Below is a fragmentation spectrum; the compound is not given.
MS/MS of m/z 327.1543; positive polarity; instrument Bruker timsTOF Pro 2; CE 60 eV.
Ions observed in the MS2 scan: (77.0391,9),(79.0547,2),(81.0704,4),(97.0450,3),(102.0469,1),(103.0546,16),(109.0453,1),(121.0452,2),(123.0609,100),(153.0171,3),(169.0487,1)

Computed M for [M+H]+: 327.1543 - 1.0073 = 326.1470
43 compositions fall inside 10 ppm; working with C16H23FN2O2S (+1.8 ppm; RDBE 6).
With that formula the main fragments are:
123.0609 C8H8F+, loss of C8H16N2O2S
103.0546 C8H7+, loss of C8H17FN2O2S
81.0704 C6H9+, loss of C10H15FN2O2S
77.0391 C6H5+, loss of C10H19FN2O2S; phenyl
Cleaved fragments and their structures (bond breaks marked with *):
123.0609 *Cc1ccc(F)cc1C*
81.0704 *CC1CCC(*)C1
The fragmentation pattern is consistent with CSCc1cc(F)ccc1CNC(=O)NCC1CCC(O)C1, formula C16H23FN2O2S.
